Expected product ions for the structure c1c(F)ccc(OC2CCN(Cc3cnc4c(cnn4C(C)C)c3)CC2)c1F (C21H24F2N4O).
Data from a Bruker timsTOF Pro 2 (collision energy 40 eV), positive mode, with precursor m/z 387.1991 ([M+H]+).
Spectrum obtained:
(105.0454,2%)
(132.0561,100%)
(174.1033,97%)
CCS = 201.5
